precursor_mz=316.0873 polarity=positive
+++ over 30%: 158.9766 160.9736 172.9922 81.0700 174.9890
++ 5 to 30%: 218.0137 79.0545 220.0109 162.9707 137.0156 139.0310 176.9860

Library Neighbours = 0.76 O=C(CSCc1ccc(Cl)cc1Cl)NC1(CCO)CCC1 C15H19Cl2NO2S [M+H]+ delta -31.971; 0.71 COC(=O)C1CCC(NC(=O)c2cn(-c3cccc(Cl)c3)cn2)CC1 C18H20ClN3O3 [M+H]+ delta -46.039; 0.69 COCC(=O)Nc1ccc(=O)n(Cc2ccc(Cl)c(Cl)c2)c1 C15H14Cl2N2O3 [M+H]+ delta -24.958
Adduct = [M+H]+
Candidate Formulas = C9H16F2N3O5P (+1.5 ppm), C15H19Cl2NO2 (+2.3 ppm), C18H15ClFNO (-8.2 ppm), C19H13N3S (-9.5 ppm); 58 CHNOPSFCl formulas within 10 ppm
Formula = C15H19Cl2NO2
Smiles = O=C(CCc1ccc(Cl)cc1Cl)NC1CCC(O)CC1
Name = 3-(2,4-dichlorophenyl)-N-(4-hydroxycyclohexyl)propanamide
Instrument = Bruker timsTOF Pro 2
Collision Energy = 40 eV
Ccs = 173.6
